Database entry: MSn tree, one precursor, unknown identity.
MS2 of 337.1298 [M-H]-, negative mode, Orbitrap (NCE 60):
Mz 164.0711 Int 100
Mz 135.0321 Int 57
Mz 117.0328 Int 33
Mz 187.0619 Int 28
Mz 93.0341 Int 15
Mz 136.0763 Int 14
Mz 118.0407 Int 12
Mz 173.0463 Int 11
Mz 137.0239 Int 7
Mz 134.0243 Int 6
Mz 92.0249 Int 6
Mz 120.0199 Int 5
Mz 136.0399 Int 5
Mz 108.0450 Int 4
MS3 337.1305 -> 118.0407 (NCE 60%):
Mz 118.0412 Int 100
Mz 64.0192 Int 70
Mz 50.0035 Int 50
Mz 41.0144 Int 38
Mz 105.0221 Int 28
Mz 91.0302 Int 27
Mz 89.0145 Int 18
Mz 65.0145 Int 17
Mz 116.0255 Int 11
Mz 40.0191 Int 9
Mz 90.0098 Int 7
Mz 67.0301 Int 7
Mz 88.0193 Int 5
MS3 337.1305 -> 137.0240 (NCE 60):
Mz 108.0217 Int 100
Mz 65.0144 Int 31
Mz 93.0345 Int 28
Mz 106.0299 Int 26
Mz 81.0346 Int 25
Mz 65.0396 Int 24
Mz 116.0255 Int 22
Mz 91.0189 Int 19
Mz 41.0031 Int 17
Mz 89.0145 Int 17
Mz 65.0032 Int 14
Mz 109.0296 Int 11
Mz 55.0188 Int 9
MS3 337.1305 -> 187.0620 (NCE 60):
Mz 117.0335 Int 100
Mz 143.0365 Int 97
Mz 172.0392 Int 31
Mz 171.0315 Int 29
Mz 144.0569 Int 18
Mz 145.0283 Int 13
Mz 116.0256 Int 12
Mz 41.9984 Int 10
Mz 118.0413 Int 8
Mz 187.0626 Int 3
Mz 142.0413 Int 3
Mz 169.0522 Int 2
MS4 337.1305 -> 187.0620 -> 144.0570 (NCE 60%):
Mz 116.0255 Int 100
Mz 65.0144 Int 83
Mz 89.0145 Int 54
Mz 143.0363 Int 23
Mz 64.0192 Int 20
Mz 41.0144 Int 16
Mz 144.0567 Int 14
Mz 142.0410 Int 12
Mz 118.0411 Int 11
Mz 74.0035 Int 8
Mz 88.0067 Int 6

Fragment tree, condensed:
C18H17N4O3- -(C12H13NO3)-> C6H4N3-
C18H17N4O3- -(C9H10O2)-> C9H7N4O- -(CHNO)-> C8H6N3-
{"formula": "C18H18N4O3", "smiles": "CCN(Cc1ccc2c(c1)OCCO2)C(=O)c1cnc2nc[nH]c2c1"}
